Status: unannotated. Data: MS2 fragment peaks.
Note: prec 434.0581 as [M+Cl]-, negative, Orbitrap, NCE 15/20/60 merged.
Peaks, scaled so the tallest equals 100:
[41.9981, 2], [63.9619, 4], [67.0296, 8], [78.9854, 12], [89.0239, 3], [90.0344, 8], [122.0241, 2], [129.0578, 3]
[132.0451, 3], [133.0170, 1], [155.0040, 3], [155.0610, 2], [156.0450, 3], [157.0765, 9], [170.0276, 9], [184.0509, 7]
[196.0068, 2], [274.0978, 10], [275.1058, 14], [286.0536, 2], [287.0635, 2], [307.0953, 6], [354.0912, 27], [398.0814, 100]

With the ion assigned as [M+Cl]-, the free molecule has mass 434.0581 - 34.9694 = 399.0887.
Only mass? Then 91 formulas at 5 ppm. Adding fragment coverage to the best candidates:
C19H17N3O5S -0.5 ppm, 100%
C11H19ClFN7O4S -1.2 ppm, 98%
C14H18ClN7O3S +1.7 ppm, 100%
C13H18N7O4PS +2.1 ppm, 100%
Coverage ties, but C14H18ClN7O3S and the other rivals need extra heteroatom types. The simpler C19H17N3O5S is right (-0.5 ppm; RDBE 13).
Fragment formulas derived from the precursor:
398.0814 C19H16N3O5S-, loss of hydrogen chloride (ClH)
354.0912 C18H16N3O3S-, loss of CHClO2
274.0978 C17H12N3O-, loss of C2H5ClO4S
170.0276 C7H8NO2S-, loss of C12H9ClN2O3
157.0765 C10H9N2-, loss of C9H8ClNO5S
90.0344 C6H4N-, loss of C13H13ClN2O5S
78.9854 CH3O2S-, loss of C18H14ClN3O3
67.0296 C3H3N2-, loss of C16H14ClNO5S
63.9619 O2S-, loss of C19H17ClN3O3
Record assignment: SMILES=CS(=O)(=O)c1cc(NC(=O)c2ccc(Cn3cccn3)cc2)cc(C(=O)O)c1; formula=C19H17N3O5S
